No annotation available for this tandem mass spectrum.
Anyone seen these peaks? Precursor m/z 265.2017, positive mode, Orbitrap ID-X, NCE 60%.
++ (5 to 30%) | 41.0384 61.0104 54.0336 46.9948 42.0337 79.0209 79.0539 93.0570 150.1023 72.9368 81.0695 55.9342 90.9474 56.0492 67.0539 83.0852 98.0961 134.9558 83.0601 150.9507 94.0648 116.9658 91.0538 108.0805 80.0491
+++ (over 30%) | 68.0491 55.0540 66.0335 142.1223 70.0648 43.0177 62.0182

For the [M+H]+ case the neutral comes to 265.2017 - 1.0073 = 264.1944 Da.
Formula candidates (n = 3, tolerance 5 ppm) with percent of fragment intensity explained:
C14H24N4O -2.2 ppm, 76%
C13H28O5 +2.8 ppm, 0%
C7H21FN10 +3.6 ppm, 51%
m/z 43.0177 is explained by C14H24N4O as C2H3O+; no subformula of C7H21FN10 matches it.
C14H24N4O accounts for the largest share of fragment intensity and is selected (-2.2 ppm, RDBE 5).
Going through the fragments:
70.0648 C4H8N+, loss of C10H17N3O
68.0491 C4H6N+, loss of C10H19N3O
55.0540 C4H7+, loss of C10H18N4O
54.0336 C3H4N+, loss of C11H21N3O
43.0177 C2H3O+, loss of C12H22N4
42.0337 C2H4N+, loss of C12H21N3O
41.0384 C3H5+, loss of C11H20N4O
Best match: CC1(Cn2cc(CNC3CCCCC3)nn2)COC1 [C14H24N4O]
